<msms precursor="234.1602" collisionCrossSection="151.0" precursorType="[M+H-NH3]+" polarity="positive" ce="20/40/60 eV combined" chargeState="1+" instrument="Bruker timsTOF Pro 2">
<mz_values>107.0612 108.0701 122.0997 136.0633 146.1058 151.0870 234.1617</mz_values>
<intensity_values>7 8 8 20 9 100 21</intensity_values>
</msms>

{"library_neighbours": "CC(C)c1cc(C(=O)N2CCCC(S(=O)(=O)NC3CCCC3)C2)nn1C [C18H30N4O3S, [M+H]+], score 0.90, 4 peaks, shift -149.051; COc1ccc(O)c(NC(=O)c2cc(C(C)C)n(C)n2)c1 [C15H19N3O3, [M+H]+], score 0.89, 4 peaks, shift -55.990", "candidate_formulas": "C13H22N4O (+0.4 ppm), C12H26O5 (+5.8 ppm), C11H27N2O2P (-6.2 ppm); 5 CHNOPSFCl formulas within 10 ppm", "formula": "C13H22N4O", "fragments": "151.0870 C8H11N2O+, 136.0633 C7H8N2O+, 108.0701 C6H8N2+", "rdbe": "5", "smiles": "CC(C)c1cc(C(=O)N2CCCC(N)C2)nn1C", "name": "1-[1-methyl-5-(propan-2-yl)-1H-pyrazole-3-carbonyl]piperidin-3-amine"}
